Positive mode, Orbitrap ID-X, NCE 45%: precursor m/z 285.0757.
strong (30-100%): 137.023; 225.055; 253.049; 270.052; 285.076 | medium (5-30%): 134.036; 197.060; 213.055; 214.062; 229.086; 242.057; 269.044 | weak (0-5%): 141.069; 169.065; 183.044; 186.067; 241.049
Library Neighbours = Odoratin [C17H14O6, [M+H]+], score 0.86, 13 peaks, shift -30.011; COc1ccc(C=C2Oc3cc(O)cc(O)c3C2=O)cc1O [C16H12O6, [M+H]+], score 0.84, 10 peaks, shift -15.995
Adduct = [M+H]+
Formula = C16H12O5
Fragments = 270.052 C15H10O5+; 269.044 C15H9O5+; 253.049 C15H9O4+; 242.057 C14H10O4+; 225.055 C14H9O3+; 134.036 C8H6O2+
Neutral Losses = CH3 (a methyl radical) to 270.052; CH4O (methanol) to 253.049
Rdbe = 11
Class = Isoflavonoids
Smiles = COc1cc(-c2coc3cc(O)ccc3c2=O)ccc1O
Name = 3'-Methoxydaidzein
Reported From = Dalbergia odorifera, Tephrosia purpurea, Tephrosia pumila, Tephrosia cinerea and others
